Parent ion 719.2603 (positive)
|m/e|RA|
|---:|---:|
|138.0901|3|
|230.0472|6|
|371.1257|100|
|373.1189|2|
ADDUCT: [2M+Na]+
NEUTRAL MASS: 348.1353
FORMULA: C17H21ClN4O2
SMILES: Cc1cn(-c2ccc(Cl)cc2)nc1NC(=O)NC1CCCCC1O
INSTRUMENT: Bruker timsTOF Pro 2
COLLISION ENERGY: 60 eV
CCS: 255.2
